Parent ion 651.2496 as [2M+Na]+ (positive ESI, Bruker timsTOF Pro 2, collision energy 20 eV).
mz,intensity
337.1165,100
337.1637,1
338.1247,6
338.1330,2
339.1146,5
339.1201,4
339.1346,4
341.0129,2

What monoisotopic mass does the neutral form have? 314.1300
Molecular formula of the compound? C14H22N2O4S
